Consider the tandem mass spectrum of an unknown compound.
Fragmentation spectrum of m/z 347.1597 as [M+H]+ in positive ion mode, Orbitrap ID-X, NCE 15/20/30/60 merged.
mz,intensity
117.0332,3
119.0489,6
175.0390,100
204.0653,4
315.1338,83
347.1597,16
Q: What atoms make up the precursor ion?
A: C18H23N2O5+
Q: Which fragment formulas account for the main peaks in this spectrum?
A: 315.1338 C17H19N2O4+; 175.0390 C10H7O3+; 119.0489 C8H7O+
Q: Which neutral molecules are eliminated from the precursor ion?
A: CH4O (methanol) to 315.1338
Q: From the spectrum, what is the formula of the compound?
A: C18H22N2O5
Q: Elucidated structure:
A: COC(=O)N1CCC(CNC(=O)c2cc3cccc(OC)c3o2)CC1
